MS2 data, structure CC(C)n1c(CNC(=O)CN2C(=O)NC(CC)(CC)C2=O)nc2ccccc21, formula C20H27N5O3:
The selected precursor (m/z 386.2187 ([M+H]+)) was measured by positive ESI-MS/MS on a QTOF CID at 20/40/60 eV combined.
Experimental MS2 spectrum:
104.0500 → 56 | 131.0608 → 910 <C8H7N2+> | 141.1025 → 119 <C7H13N2O+> | 148.0873 → 113 <C8H10N3+> | 169.0976 → 58 <C8H13N2O2+> | 173.1076 → 127 <C11H13N2+> | 344.1722 → 155 <C17H22N5O3+> | 386.2193 → 1000 <C20H28N5O3+>
CCS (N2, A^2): 194.0
